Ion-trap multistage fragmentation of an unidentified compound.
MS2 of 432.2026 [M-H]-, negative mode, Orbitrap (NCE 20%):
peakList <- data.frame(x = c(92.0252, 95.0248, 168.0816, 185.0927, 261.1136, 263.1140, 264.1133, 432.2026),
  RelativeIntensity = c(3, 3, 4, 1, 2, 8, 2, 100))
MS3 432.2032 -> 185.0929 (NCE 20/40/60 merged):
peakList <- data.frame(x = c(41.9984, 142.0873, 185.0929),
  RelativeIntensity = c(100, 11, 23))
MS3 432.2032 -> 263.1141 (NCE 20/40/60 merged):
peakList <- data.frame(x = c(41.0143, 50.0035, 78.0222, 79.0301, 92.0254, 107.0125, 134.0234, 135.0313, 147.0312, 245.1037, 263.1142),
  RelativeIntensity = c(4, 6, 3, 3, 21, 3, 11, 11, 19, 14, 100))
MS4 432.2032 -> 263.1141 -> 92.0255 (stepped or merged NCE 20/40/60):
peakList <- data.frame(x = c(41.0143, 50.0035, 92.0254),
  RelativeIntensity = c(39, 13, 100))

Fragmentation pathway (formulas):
C24H26N5O3- -(C16H13N3)-> C8H13N2O3-
C24H26N5O3- -(C12H11N)-> C12H15N4O3- -(C8H13NO3)-> C4H2N3-
Proposed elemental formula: C24H27N5O3. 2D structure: O=C(CCCCCCNC(=O)c1cnc(N(c2ccccc2)c2ccccc2)nc1)NO.
